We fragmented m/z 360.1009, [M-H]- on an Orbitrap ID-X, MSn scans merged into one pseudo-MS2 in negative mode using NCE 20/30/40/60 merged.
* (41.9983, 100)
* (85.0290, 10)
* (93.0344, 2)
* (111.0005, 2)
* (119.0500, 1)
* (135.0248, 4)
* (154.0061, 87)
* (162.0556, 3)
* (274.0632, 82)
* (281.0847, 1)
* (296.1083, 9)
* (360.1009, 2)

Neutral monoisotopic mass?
361.1081
Candidate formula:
C19H20ClNO4
Assign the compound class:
Phenoxyacetic acid derivatives
Functional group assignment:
carboxylic acid, amide, benzene ring, aryl chloride
Which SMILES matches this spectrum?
c1(CCNC(=O)c2ccc(Cl)cc2)ccc(OC(C)(C)C(=O)O)cc1
Compound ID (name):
bezafibrate
